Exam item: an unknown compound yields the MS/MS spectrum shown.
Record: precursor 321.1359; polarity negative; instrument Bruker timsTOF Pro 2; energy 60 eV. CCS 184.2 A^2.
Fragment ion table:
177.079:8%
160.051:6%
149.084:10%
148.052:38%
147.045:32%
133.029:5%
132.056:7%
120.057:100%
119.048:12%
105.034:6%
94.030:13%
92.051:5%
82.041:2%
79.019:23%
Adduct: [M-H]-
Formula: C18H18N4O2
Rdbe: 12
Groups: amide, benzene ring, furan
Smiles: c1cccc(C2CC2C(=O)NCCc2nnc(-c3ccco3)[nH]2)c1
Name: N-{2-[5-(furan-2-yl)-4H-1,2,4-triazol-3-yl]ethyl}-2-phenylcyclopropane-1-carboxamide
